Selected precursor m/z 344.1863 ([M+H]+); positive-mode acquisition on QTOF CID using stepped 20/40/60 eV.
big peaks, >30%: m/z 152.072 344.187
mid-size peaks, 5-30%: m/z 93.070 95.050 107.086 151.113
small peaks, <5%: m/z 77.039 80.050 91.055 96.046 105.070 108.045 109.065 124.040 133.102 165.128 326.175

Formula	C20H25NO4
Precursor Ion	C20H26NO4+
Diagnostic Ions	77.039 = phenyl
Smiles	O=C(CC12CC3CC(CC(O)(C3)C1)C2)Nc1cccc2c1OCCO2
